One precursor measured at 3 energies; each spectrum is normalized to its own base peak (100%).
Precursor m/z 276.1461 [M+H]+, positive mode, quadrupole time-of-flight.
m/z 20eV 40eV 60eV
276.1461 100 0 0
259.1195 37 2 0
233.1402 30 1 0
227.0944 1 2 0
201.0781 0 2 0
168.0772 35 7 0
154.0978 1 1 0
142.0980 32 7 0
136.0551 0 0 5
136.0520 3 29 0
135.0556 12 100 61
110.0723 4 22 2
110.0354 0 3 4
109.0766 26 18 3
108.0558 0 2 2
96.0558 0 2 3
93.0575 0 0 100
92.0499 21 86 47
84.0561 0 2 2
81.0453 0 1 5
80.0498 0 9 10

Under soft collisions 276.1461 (C13H18N5O2+) leads; under hard collisions 93.0575 (C6H7N+) leads.
{"fragments": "259.1195 C13H15N4O2+, 168.0772 C7H10N3O2+, 142.0980 C6H12N3O+, 136.0520 C6H6N3O+, 135.0556 C7H7N2O+, 110.0723 C5H8N3+, 109.0766 C6H9N2+, 93.0575 C6H7N+", "formula": "C13H17N5O2", "smiles": "COCCn1ccc(NC(=O)NCc2cccnc2)n1"}
